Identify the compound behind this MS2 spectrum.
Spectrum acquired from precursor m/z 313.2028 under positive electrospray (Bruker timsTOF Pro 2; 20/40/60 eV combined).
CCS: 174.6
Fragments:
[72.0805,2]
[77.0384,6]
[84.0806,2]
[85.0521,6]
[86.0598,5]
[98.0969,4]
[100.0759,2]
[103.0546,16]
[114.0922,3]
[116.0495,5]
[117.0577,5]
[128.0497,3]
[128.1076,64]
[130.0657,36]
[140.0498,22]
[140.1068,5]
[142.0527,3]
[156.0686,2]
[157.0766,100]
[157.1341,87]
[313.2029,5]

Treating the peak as [M+H]+ leaves a neutral of 313.2028 - 1.0073 = 312.1955 Da.
Of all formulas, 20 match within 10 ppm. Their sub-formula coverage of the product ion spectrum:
C18H24N4O +1.6 ppm, 99%
C15H25FN4O2 -2.0 ppm, 54%
C8H22F2N10O +2.9 ppm, 90%
The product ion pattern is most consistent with C18H24N4O (mass error +1.6 ppm, RDBE 9).
Product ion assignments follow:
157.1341 C8H17N2O+, loss of C10H8N2
157.0766 C10H9N2+, loss of C8H16N2O
140.1068 C8H14NO+, loss of C10H11N3
140.0498 C10H6N+, loss of C8H19N3O
128.1076 C7H14NO+, loss of C11H11N3
86.0598 C4H8NO+, loss of C14H17N3
77.0384 C6H5+, loss of C12H20N4O; phenyl
Candidate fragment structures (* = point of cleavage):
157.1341 *NCC1CN(C2CC2)CCO1
157.0766 *Cc1c[nH]nc1-c1ccccc1
140.1068 *CC1CN(C2CC2)CCO1
128.1076 *C1CN(C2CC2)CCO1
The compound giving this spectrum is [(4-cyclopropylmorpholin-2-yl)methyl][(3-phenyl-1H-pyrazol-4-yl)methyl]amine, C18H24N4O, SMILES c1ccc(-c2n[nH]cc2CNCC2CN(C3CC3)CCO2)cc1.
